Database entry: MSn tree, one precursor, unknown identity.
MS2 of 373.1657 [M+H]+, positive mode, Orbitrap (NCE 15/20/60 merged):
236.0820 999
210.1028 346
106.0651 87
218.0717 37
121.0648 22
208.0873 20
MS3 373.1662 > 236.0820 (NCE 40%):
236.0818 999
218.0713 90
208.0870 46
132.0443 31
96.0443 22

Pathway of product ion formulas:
C22H21N4O2+ -(C8H11NO)-> C14H10N3O+
1. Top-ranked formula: C22H20N4O2
2. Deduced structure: COc1ccc(CNC(=O)Nc2ccccc2-c2cn3ccccc3n2)cc1
